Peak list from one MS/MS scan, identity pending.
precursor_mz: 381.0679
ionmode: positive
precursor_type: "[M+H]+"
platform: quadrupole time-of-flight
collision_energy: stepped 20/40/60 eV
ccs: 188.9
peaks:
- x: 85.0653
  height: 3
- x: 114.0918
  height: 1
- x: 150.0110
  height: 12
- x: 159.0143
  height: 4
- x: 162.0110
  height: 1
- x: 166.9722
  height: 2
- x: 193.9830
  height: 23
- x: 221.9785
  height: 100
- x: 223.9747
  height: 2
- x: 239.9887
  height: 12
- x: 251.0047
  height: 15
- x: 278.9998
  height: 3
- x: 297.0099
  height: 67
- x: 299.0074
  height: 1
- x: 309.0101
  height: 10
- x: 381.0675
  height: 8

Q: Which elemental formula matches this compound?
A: C17H17ClN2O4S
Q: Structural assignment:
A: O=C(O)CN(C(=O)c1csc(-c2ccc(Cl)cc2)n1)C1CCOCC1
